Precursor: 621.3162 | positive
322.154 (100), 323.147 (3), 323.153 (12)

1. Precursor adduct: [2M+Na]+
2. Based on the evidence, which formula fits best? C17H21N3O2
3. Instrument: Bruker timsTOF Pro 2
4. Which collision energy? 60 eV
5. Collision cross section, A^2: 243.4
